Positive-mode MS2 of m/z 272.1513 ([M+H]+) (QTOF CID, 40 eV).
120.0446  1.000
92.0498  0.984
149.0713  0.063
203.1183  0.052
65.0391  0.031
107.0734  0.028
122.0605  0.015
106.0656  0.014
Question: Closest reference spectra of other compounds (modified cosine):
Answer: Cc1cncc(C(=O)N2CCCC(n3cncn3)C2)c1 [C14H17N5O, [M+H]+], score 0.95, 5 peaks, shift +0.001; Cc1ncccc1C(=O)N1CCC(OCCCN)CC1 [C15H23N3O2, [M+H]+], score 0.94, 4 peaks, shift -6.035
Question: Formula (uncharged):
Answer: C14H17N5O
Question: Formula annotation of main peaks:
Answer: 203.1183 C12H15N2O+, 149.0713 C8H9N2O+, 120.0446 C7H6NO+, 92.0498 C6H6N+, 65.0391 C5H5+
Question: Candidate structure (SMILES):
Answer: Cc1cncc(C(=O)N2CCCC(n3ccnn3)C2)c1
Question: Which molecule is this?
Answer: 3-methyl-5-[3-(1H-1,2,3-triazol-1-yl)piperidine-1-carbonyl]pyridine
